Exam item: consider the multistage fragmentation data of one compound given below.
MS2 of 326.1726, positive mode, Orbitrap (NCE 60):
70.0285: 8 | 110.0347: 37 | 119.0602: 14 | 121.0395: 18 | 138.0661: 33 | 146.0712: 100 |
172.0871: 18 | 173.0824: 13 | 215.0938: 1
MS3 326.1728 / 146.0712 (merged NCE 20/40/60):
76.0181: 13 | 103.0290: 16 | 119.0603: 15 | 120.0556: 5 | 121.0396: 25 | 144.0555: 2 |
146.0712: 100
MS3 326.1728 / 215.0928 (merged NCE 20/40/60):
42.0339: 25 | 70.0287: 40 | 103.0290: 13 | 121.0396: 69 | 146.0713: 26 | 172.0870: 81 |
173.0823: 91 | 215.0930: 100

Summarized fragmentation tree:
C16H20N7O+, minus C8H12N4O gives C8H8N3+
C16H20N7O+, minus C5H9N3 gives C11H11N4O+
{"adduct": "[M+H]+", "formula": "C16H19N7O", "smiles": "C1CN(c2ccc(C#N)cn2)CCN1C(=O)Nc1cnn(CC)c1", "name": "4-(5-cyanopyridin-2-yl)-N-(1-ethyl-1H-pyrazol-4-yl)piperazine-1-carboxamide"}
